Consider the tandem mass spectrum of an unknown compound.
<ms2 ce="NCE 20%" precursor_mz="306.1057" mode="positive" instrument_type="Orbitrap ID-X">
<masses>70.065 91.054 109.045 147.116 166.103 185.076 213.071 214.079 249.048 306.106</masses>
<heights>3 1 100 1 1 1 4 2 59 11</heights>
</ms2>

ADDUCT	[M+H]+
FORMULA	C17H17ClFNO
SMILES	Fc1ccccc1COc1ccc(Cl)cc1CNC1CC1
